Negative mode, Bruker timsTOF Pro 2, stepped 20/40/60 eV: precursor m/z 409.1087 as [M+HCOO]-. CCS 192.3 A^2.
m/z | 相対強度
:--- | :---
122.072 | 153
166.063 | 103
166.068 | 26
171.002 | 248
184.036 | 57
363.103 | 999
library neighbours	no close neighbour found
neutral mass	364.1102
formula	C17H18ClFN4O2
fragments	363.103 C17H17ClFN4O2-, 171.002 C8H5ClFO-, 122.072 C6H8N3-
smiles	c1cc(C2CN(C(=O)Cn3cc(C4CC4)nn3)CCO2)cc(Cl)c1F
